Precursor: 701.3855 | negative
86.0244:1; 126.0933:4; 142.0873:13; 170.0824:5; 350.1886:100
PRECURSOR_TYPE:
[2M-H]-
What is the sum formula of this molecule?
C18H26FN3O3
Determine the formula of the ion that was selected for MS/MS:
C36H51F2N6O6-
Annotated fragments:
350.1886 C18H25FN3O3-; 170.0824 C8H12NO3-; 142.0873 C7H12NO2-; 126.0933 C7H12NO-
Suggested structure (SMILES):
CCC(C)N(CC(=O)O)CC(=O)N1CCN(c2ccccc2F)CC1
Name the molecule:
2-[(butan-2-yl)({2-[4-(2-fluorophenyl)piperazin-1-yl]-2-oxoethyl})amino]acetic acid
Instrument:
Bruker timsTOF Pro 2
Collision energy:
stepped 20/40/60 eV
Collision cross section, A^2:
261.4
